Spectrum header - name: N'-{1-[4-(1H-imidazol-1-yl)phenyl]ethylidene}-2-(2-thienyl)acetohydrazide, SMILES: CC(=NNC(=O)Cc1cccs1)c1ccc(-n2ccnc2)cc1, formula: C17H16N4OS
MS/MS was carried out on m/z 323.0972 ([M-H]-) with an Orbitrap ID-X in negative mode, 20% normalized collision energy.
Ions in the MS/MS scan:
- INTENSE: 323.0962 [C17H15N4OS-], 122.9903 [C6H3OS-], 199.0979 [C11H11N4-]
- MODERATE: 225.0772 [C12H9N4O-], 171.0919
